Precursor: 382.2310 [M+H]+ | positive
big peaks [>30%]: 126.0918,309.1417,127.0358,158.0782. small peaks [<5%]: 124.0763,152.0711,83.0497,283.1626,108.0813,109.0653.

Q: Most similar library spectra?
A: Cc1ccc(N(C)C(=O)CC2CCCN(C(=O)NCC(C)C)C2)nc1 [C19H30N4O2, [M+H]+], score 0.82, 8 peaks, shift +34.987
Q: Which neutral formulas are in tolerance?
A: C15H35N5O2S2 (+1.3 ppm), C20H29F2N3O2 (+2.5 ppm), C13H32N7O4P (-4.2 ppm), C15H32FN5O3S (+7.2 ppm); 39 CHNOPSFCl formulas within 10 ppm
Q: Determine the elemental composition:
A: C20H29F2N3O2
Q: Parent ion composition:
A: C20H30F2N3O2+
Q: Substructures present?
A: amide, urea, benzene ring, piperidine, aryl fluoride
Q: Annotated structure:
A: CC(C)CNC(=O)N1CCCC(CC(=O)N(C)Cc2c(F)cccc2F)C1
Q: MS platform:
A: Bruker timsTOF Pro 2
Q: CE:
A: 40 eV
Q: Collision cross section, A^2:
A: 192.6
